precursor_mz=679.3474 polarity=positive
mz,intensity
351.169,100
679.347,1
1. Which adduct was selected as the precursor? [2M+Na]+
2. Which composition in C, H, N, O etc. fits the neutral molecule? C19H24N2O3
3. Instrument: Bruker timsTOF Pro 2
4. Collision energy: 20/40/60 eV combined
5. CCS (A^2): 267.5
